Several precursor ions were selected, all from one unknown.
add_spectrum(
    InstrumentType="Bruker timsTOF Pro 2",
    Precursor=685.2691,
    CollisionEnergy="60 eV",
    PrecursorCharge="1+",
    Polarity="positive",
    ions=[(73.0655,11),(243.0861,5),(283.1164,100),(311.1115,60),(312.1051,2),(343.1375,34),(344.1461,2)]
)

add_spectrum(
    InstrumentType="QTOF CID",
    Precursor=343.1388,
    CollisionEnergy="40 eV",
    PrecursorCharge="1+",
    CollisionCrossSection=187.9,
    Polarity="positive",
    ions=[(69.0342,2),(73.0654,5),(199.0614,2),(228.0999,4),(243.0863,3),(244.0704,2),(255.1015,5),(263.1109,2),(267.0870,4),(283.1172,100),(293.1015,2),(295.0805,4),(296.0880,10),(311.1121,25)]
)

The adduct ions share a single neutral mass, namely 342.1309 from 685.2691 as [2M+H]+, 342.1315 from 343.1388 as [M+H]+.
Provide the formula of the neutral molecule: C15H17F3N4O2
Assigned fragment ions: from the [2M+H]+ precursor, 343.1375 C15H18F3N4O2+, 311.1115 C14H14F3N4O+, 283.1164 C13H14F3N4+, 73.0655 C4H9O+
Enter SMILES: COC(C)(C)C(=O)Nc1cc(-c2n[nH]c(C)n2)cc(C(F)(F)F)c1
